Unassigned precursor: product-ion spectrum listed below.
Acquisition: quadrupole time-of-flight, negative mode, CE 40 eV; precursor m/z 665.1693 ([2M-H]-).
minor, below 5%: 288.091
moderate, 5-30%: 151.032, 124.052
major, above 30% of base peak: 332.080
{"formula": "C16H16ClN3O3", "smiles": "Cn1cc(C(=O)N2CC(C(=O)O)C(c3ccc(Cl)cc3)C2)cn1"}
